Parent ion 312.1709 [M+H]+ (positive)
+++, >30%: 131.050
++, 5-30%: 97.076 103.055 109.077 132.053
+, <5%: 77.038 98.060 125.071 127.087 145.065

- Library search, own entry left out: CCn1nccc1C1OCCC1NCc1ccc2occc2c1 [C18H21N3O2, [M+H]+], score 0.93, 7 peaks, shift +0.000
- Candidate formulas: C10H23ClFN7O (-0.1 ppm), C18H21N3O2 (+0.8 ppm), C16H26NO3P (-4.5 ppm); 25 CHNOPSFCl formulas within 10 ppm
- Formula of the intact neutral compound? C18H21N3O2
- Motif-indicating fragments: 77.038 = phenyl
- Putative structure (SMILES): Cc1c(C2OCCC2NCc2coc3ccccc23)cnn1C
- Name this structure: (2R,3S)-N-[(1-benzofuran-3-yl)methyl]-2-(1,5-dimethyl-1H-pyrazol-4-yl)oxolan-3-amine
- Instrument: Bruker timsTOF Pro 2
- Collision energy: 40 eV
- CCS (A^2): 164.2
